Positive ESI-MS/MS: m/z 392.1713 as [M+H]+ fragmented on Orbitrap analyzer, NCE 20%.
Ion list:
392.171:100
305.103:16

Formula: C21H21N5O3. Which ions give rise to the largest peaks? 305.103 C17H13N4O2+. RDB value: 14. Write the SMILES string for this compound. Cc1c(NC(=O)c2ccc(-n3cnnc3)cc2)cccc1C(=O)N1CCOCC1.
